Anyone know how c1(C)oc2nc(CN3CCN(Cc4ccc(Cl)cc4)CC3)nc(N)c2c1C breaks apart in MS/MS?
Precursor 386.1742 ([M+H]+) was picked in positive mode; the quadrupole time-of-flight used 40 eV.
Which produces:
strong (>30%): 176.0824 [C9H10N3O+] 177.0900
medium (5-30%): 125.0159 [C7H6Cl+] 149.0711 [C8H9N2O+] 202.0981 [C11H12N3O+] 205.1089 [C10H13N4O+] 217.1086 [C11H13N4O+] 219.1246 [C11H15N4O+] 231.1248 [C12H15N4O+] 259.1440 260.1514 [C13H18N5O+] 386.1746 [C20H25ClN5O+]
